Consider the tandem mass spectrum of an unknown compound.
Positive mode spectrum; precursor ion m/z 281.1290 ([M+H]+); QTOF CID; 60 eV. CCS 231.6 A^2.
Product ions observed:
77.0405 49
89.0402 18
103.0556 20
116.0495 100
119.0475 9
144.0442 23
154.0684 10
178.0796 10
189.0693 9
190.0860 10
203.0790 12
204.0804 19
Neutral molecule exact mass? 280.1212. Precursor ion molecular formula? C17H17N2O2+. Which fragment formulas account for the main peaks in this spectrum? 144.0442 C9H6NO+; 119.0475 C8H7O+; 116.0495 C8H6N+; 103.0556 C8H7+; 89.0402 C7H5+. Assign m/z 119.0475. C8H7O+. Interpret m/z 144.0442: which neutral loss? C8H11NO. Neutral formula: C17H16N2O2. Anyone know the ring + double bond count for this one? 11. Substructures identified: amide, alcohol, benzene ring, indole. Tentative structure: O=C(NCc1cccc(CO)c1)c1ccc2cc[nH]c2c1.
